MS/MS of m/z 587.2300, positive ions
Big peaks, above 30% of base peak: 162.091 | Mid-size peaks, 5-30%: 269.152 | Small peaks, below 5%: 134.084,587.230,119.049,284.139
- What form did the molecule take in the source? [M+H]+
- Which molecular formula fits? C32H34N4O5S
- Enter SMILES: COc1ccc(-c2cccc(C(=O)N(C)C)c2)cc1S(=O)(=O)Nc1cccc(NCCNC(=O)c2cccc(C)c2)c1
- Which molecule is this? Orexin 2 Receptor Agonist
- MS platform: Orbitrap ID-X
- Which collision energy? NCE 20%
